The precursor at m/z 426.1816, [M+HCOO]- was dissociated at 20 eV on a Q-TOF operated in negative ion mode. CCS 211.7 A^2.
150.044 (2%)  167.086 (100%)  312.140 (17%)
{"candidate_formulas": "C25H23N3O (-1.9 ppm), C16H31NO7S (+3.3 ppm), C17H32FNO3S2 (+6.9 ppm); 63 CHNOPSFCl formulas within 10 ppm", "formula": "C25H23N3O", "fragments": "312.140 C22H18NO-, 167.086 C13H11-", "groups": "amide; benzene ring; pyrazole", "smiles": "O=C(NCc1ccc(Cn2cccn2)cc1)C(c1ccccc1)c1ccccc1"}
